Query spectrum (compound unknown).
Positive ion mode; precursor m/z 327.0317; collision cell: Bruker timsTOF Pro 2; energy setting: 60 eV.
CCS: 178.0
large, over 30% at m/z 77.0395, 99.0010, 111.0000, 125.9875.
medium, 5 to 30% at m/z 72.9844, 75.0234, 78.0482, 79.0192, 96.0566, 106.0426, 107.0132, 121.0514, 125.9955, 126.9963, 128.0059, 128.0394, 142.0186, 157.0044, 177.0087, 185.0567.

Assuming [M+H]+, what neutral mass results? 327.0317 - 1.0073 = 326.0244 Da.
Formula: C12H11ClN4O3S, +1.2 ppm, RDBE 9 (one of 113 candidates at 10 ppm).
Proposed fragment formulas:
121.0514 C5H5N4+, loss of C7H7ClO3S
111.0000 C6H4Cl+, loss of C6H8N4O3S
96.0566 C4H6N3+, loss of C8H6ClNO3S
77.0395 C6H5+, loss of C6H7ClN4O3S; phenyl
75.0234 C6H3+, loss of C6H9ClN4O3S
Structural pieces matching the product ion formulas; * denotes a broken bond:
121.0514 *Nc1[nH]nc(C)c1C#N
111.0000 *c1ccc(*)c(Cl)c1
96.0566 *Nc1[nH]nc(C)c1*
All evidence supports C12H11ClN4O3S with the connectivity c1cc(S(=O)(=O)Nc2[nH]nc(C)c2C#N)cc(Cl)c1OC.
